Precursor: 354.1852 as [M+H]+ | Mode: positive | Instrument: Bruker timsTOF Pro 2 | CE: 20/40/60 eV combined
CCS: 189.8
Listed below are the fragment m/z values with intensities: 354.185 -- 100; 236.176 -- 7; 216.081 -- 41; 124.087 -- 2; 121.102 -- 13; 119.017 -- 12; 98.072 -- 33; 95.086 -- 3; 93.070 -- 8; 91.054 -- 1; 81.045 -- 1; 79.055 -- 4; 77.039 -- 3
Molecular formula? C17H27N3O3S. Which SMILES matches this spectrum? Cc1cc(NC(=O)CCC2CCCCC2)n(C2CCS(=O)(=O)C2)n1. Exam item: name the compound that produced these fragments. 3-cyclohexyl-N-[1-(1,1-dioxo-1lambda6-thiolan-3-yl)-3-methyl-1H-pyrazol-5-yl]propanamide.
